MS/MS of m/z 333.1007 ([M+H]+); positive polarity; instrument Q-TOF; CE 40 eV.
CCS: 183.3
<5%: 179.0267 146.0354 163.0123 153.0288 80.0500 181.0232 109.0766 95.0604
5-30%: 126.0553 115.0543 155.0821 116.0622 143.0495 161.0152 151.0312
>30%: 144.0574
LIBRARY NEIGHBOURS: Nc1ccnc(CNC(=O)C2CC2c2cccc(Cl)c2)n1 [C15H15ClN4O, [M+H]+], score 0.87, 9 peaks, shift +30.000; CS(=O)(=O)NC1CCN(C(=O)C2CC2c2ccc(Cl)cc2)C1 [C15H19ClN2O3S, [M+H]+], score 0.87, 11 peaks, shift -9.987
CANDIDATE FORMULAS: C10H17ClN8OS (-0.1 ppm), C13H18FN2O5P (-0.9 ppm), C10H16F4N4O2S (+1.2 ppm), C17H17ClN2O3 (+2.0 ppm), C10H13F5N4O3 (+8.0 ppm); 81 CHNOPSFCl formulas within 10 ppm
FORMULA: C17H17ClN2O3
FRAGMENTS: 155.0821 C7H11N2O2+; 126.0553 C6H8NO2+; 115.0543 C9H7+
RDBE: 10
GROUPS: amide, alcohol, benzene ring, aryl chloride
SMILES: O=C(C1CC1c1cccc(Cl)c1)N1CC(c2cc(CO)on2)C1
